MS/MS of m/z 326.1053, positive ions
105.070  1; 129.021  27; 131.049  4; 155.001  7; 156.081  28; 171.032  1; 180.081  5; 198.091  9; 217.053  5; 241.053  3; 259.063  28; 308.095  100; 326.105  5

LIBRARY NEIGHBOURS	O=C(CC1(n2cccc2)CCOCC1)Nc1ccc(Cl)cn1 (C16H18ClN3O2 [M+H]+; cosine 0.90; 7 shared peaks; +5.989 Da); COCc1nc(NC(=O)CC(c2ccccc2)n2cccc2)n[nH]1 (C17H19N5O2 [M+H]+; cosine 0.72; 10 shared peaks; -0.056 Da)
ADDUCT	[M+H]+
FORMULA	C18H16ClN3O
FRAGMENTS	308.095 C18H15ClN3+; 259.063 C14H12ClN2O+; 156.081 C11H10N+
NEUTRAL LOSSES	H2O (water) to 308.095
SMILES	c1(C(CC(=O)Nc2ccc(Cl)cn2)n2cccc2)ccccc1
INSTRUMENT	Orbitrap ID-X
COLLISION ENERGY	NCE 15
